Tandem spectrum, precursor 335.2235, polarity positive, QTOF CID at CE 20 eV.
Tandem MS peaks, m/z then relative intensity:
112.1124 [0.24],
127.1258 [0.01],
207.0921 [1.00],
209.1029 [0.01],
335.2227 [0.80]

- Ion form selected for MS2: [M+H]+
- Mass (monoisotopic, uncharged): 334.2157
- Formula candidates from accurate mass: C21H26N4 (+1.4 ppm), C11H24F2N10 (+2.6 ppm), C20H31ClN2 (-4.0 ppm), C15H28F2N4O2 (-5.4 ppm); 21 CHNOPSFCl formulas within 10 ppm
- Determine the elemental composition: C21H26N4
- Top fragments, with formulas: 207.0921 C14H11N2+; 112.1124 C7H14N+
- In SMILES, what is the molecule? C1(NCc2ccc(-n3cnc4ccccc43)cc2)CCN(CC)CC1
